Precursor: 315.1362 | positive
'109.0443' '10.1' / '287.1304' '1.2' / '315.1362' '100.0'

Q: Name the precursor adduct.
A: [M+H]+
Q: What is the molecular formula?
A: C15H15FN6O
Q: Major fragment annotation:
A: 109.0443 C7H6F+
Q: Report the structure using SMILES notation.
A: Fc1ccc(Cn2nnc3c(N4CCOCC4)ncnc32)cc1
Q: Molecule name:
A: 3-(4-fluorobenzyl)-7-(4-morpholinyl)-3H-[1,2,3]triazolo[4,5-d]pyrimidine
Q: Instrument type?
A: Orbitrap ID-X
Q: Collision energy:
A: NCE 20
